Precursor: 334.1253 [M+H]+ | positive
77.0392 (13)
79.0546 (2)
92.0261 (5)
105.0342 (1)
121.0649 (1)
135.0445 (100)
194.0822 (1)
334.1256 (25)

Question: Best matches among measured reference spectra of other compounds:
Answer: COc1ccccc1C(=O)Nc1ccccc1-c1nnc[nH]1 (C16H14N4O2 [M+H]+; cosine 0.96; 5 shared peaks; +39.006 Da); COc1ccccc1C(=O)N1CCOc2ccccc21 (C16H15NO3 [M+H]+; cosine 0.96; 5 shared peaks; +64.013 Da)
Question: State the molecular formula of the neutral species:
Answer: C18H17F2NO3
Question: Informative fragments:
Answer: 135.0445 = methylenedioxybenzyl or methoxybenzoyl
Question: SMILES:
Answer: c1cccc(C(=O)N2CC(O)CC2c2cc(F)ccc2F)c1OC
Question: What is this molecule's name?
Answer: 5-(2,5-difluorophenyl)-1-(2-methoxybenzoyl)pyrrolidin-3-ol
Question: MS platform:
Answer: Bruker timsTOF Pro 2
Question: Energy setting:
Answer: stepped 20/40/60 eV
Question: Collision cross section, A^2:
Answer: 165.0
